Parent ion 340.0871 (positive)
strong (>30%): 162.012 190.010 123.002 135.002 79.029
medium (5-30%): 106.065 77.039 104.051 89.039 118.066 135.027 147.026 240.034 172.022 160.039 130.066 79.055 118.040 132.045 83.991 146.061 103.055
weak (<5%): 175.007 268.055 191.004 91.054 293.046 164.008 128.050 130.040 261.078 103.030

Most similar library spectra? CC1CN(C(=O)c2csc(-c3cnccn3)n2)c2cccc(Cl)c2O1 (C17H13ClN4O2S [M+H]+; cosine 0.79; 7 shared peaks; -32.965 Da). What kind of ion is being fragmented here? [M+H]+. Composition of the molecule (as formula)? C16H13N5O2S. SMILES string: Cc1ccc(C(N)=O)cc1NC(=O)c1csc(-c2cnccn2)n1. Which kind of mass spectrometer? Bruker timsTOF Pro 2. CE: 60 eV. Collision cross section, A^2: 171.6.
